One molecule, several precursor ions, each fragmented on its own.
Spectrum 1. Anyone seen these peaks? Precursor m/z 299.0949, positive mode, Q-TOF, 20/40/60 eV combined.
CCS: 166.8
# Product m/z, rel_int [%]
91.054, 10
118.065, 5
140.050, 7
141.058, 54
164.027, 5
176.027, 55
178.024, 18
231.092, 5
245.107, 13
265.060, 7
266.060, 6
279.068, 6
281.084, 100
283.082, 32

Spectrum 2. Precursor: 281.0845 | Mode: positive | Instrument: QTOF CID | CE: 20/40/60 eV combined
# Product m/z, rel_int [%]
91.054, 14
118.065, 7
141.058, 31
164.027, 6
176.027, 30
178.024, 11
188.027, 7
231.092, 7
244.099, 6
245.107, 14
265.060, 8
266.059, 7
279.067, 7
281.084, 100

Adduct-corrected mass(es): 298.0876 from 299.0949 as [M+H]+, 298.0878 from 281.0845 as [M+H-H2O]+.
Formula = C17H15ClN2O
Fragments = from the [M+H]+ precursor, 281.084 C17H14ClN2+; 245.107 C17H13N2+; 176.027 C10H7ClN+; 141.058 C10H7N+; 91.054 C7H7+
Smiles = c1ccc(CO)c(NCc2cc(Cl)cc3cccnc23)c1
